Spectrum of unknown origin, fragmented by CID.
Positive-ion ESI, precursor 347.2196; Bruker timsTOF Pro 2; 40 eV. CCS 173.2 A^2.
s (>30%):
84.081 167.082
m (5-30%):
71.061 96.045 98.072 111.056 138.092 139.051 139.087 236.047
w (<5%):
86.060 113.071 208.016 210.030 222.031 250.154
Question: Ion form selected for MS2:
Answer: [M+H]+
Question: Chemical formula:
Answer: C17H26N6O2
Question: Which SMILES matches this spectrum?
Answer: CCc1noc(CCCC(=O)N2CCCC(n3nc(C)nc3C)C2)n1
Question: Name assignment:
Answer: 1-[3-(3,5-dimethyl-1H-1,2,4-triazol-1-yl)piperidin-1-yl]-4-(3-ethyl-1,2,4-oxadiazol-5-yl)butan-1-one
